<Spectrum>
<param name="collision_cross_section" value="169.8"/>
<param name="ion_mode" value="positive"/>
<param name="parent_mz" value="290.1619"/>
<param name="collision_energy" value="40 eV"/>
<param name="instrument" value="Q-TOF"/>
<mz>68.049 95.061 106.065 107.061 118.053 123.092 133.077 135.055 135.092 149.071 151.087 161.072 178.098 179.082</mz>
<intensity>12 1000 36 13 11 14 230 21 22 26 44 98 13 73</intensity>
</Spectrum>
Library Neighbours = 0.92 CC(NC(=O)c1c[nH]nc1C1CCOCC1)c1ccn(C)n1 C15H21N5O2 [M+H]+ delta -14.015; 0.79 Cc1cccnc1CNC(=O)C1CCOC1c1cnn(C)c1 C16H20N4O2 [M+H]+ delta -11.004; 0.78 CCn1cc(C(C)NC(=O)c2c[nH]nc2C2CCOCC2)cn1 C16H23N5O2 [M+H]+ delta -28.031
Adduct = [M+H]+
Candidate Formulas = C11H20FN5O3 (-1.4 ppm), C14H19N5O2 (+2.6 ppm), C12H24N3O3P (-3.1 ppm); 13 CHNOPSFCl formulas within 10 ppm
Formula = C14H19N5O2
Fragments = 161.072 C9H9N2O+, 133.077 C8H9N2+, 95.061 C5H7N2+
Smiles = c1(C(=O)NC(C)c2cn[nH]c2)c[nH]nc1C1CCOCC1
